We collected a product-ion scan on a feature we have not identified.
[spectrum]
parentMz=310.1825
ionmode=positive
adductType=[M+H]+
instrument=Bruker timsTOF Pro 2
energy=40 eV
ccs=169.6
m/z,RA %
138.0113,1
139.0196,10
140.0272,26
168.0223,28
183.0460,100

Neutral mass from [M+H]+: 310.1825 - 1.0073 = 309.1752 Da.
Q: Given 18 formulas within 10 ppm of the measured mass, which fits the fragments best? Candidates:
C17H24FNO3 +3.9 ppm, 100%
C13H23N7S +5.4 ppm, 100%
C20H23NO2 +7.6 ppm, 100%
C17H24FNO3 and C13H23N7S tie on the fragments. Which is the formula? C17H24FNO3 (+3.9 ppm, RDBE 6).
Interpretation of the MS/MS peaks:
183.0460 C9H8FO3+, loss of C8H17N
140.0272 C7H5FO2+, loss of C10H20NO
139.0196 C7H4FO2+, loss of C10H21NO
The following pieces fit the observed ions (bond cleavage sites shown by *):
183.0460 *C(=O)c1c(F)ccc(OC)c1OC
The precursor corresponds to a C17H24FNO3 species with structure CCC1CCCN(C(=O)c2c(F)ccc(OC)c2OC)CC1.
